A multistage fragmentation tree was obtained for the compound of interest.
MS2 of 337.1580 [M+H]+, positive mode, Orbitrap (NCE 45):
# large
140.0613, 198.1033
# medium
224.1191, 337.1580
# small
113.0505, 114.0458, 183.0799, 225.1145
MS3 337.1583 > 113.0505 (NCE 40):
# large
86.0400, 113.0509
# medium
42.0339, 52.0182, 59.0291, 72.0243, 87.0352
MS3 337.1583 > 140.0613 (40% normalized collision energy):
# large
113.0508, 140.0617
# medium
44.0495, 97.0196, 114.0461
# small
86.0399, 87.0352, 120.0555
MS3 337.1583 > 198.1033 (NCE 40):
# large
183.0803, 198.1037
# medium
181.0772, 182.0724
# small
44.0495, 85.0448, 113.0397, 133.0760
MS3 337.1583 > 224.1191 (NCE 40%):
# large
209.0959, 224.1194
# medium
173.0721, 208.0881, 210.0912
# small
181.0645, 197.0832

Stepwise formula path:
C15H19F2N6O+ -(C10H13FN4O)-> C5H6FN2+
C15H19F2N6O+ -(C9H12FN3O)-> C6H7FN3+
C15H19F2N6O+ -(C6H6FN3)-> C9H13FN3O+
C15H19F2N6O+ -(C4H4FN3)-> C11H15FN3O+
{"formula": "C15H18F2N6O", "smiles": "CC(C)c1nc(N2CCN(c3ncncc3F)CC2)[nH]c(=O)c1F"}
